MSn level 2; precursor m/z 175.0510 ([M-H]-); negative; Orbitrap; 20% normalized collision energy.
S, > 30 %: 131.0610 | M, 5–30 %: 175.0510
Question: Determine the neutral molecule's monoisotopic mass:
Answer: 176.0586
Question: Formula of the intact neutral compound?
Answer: C9H8N2O2
Question: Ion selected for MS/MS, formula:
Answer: C9H7N2O2-
Question: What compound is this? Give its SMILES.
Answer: c12cn[nH]c1c(C(=O)O)cc(C)c2
